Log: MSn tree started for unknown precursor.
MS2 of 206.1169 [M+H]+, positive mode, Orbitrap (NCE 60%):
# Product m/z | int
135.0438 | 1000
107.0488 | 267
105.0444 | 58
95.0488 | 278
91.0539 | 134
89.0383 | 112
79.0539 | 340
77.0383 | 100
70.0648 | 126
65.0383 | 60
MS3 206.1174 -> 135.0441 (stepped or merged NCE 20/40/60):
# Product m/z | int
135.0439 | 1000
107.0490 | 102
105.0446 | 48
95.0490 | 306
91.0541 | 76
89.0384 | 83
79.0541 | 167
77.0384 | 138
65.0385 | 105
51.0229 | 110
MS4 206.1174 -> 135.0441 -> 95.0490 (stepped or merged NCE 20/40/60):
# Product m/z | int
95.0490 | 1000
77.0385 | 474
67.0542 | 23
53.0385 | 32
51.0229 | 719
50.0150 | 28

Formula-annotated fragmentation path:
C12H16NO2+ -(C4H9N)-> C8H7O2+ -(C2O)-> C6H7O+
Q: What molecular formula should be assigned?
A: C12H15NO2
Q: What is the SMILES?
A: OC(=O)c1cccc(CN2CCCC2)c1
